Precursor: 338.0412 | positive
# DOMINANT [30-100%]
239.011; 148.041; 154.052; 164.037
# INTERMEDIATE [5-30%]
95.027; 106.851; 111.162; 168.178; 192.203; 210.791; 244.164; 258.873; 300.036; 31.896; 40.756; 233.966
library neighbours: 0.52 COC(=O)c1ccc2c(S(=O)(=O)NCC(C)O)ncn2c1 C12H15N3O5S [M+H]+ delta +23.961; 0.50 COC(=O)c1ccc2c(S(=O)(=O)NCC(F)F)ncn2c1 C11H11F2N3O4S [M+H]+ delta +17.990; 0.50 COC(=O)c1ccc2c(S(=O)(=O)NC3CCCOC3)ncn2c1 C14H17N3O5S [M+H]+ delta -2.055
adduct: [M+H]+
candidate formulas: C11H10F3N3O4S (-1.4 ppm), C8H17ClFN3O4S2 (+1.8 ppm), C8H10F2N7O2PS (+5.0 ppm); 104 CHNOPSFCl formulas within 10 ppm
formula: C11H10F3N3O4S
groups: ester; methoxy; sulfonamide; pyridine; imidazole; trifluoromethyl
name: methyl 1-[(2,2,2-trifluoroethyl)sulfamoyl]imidazo[1,5-a]pyridine-6-carboxylate
smiles: COC(=O)c1ccc2c(S(=O)(=O)NCC(F)(F)F)ncn2c1
instrument: Bruker timsTOF Pro 2
collision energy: 20/40/60 eV combined
ccs: 159.7
